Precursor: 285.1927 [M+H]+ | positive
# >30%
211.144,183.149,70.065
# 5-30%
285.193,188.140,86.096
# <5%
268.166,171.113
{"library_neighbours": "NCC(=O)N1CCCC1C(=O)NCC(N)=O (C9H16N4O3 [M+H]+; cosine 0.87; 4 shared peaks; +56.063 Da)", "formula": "C13H24N4O3", "fragments": "211.144 C11H19N2O2+, 188.140 C8H18N3O2+, 183.149 C10H19N2O+, 86.096 C5H12N+, 70.065 C4H8N+", "diagnostic_ions": "86.096 = leucine/isoleucine immonium; 70.065 = pyrrolinium (proline/pyrrolidine immonium)", "class": "Carboxylic acids and derivatives / Amino acids, peptides, and analogues", "groups": "amide; secondary amine; pyrrolidine", "smiles": "CC(C)CC(NC(=O)C1CCCN1)C(=O)NCC(N)=O", "name": "Melanostatin", "reported_from": "Streptomyces clavifer", "instrument": "Orbitrap ID-X", "collision_energy": "merged NCE 15/20/30/60"}
